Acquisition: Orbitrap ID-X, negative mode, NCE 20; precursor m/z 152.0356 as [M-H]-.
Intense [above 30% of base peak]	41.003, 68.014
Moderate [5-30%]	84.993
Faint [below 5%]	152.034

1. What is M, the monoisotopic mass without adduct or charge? 153.0426
2. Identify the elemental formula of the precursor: C7H6NO3-
3. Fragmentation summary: 68.014 C3H2NO-
4. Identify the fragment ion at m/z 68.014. C3H2NO-
5. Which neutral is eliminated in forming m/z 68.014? C4H4O2
6. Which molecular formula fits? C7H7NO3
7. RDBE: 5
8. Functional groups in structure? carboxylic acid
9. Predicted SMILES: O=C(O)c1conc1C1CC1
